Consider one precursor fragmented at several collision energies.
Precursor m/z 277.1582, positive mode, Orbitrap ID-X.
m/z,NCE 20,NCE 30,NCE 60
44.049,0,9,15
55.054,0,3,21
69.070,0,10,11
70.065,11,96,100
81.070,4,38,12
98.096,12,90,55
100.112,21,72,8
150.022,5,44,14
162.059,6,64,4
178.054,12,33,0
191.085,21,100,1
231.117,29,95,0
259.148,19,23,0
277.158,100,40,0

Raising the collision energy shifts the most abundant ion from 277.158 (C12H25N2O3S+) to 70.065 (C4H8N+).
- Adduct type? [M+H]+
- Composition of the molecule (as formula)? C12H24N2O3S
- Please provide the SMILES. O=S(=O)(N1CCCCCC1)N1CCCC1CCO
- Proper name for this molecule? 2-[1-(azepane-1-sulfonyl)pyrrolidin-2-yl]ethan-1-ol
